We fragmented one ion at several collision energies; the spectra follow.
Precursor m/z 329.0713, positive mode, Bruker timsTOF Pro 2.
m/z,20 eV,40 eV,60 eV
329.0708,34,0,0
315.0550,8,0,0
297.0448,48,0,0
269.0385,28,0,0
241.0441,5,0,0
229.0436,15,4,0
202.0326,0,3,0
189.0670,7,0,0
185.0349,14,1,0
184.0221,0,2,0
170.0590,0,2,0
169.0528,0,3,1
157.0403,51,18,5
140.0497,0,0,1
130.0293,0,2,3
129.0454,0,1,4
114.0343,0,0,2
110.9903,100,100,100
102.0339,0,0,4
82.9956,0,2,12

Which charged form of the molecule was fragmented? [M+H]+
Key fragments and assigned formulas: 297.0448 C14H9N4O2S+, 185.0349 C10H5N2O2+, 157.0403 C9H5N2O+, 110.9903 C5H3OS+, 82.9956 C4H3S+
So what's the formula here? C15H12N4O3S
Identify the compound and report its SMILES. c1csc(C(=O)Nc2cccc(-n3cc(C(=O)OC)nn3)c2)c1
